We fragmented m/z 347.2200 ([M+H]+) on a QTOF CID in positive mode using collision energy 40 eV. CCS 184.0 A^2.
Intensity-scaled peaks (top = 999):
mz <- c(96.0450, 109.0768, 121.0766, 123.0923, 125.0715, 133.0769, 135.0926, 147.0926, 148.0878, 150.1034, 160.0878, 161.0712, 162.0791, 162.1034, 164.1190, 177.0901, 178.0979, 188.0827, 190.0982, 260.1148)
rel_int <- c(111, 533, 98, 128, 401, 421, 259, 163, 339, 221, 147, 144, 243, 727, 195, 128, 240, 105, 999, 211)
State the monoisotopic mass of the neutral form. 346.2117
Ion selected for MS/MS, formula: C17H27N6O2+
Fragment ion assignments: 190.0982 C10H12N3O+; 162.1034 C9H12N3+; 109.0768 C6H9N2+
Peak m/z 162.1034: C9H12N3+
Loss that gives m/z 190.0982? C7H15N3O
Neutral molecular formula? C17H26N6O2
double_bond_equivalents: 8
Functional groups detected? lactam, secondary amine, pyrazole
Any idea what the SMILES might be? N(Cc1nc(CCCC)no1)C1CC(=O)N(C)C1c1cnn(C)c1C
